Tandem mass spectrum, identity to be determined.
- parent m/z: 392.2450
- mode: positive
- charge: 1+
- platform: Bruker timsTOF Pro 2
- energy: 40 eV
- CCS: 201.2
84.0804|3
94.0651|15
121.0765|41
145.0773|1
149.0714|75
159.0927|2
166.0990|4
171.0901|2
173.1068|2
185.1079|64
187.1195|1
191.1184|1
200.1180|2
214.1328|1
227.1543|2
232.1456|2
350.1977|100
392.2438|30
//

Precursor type [M+H]+; M(neutral) = 392.2450 - 1.0073 = 391.2377 Da.
How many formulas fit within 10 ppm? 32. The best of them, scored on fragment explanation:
C23H29N5O +1.3 ppm, 99%
C21H34N3O2P -2.9 ppm, 99%
C22H34ClN3O -3.4 ppm, 99%
Rather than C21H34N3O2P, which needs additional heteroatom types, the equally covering C23H29N5O is selected (+1.3 ppm, RDBE 12).
Annotated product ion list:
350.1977 C20H24N5O+, loss of propene (C3H6)
185.1079 C12H13N2+, loss of C11H17N3O
149.0714 C8H9N2O+, loss of C15H21N3
121.0765 C7H9N2+, loss of C16H21N3O
94.0651 C6H8N+, loss of C17H22N4O
Parts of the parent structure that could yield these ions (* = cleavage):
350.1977 *n1c(C2CCCN(C(=O)c3ccnc(N(C)C)c3)C2)nc2ccccc21
149.0714 *C(=O)c1ccnc(N(C)C)c1
121.0765 *c1ccnc(N(C)C)c1
So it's CC(C)n1c(C2CCCN(C(=O)c3ccnc(N(C)C)c3)C2)nc2ccccc21, which fits C23H29N5O.
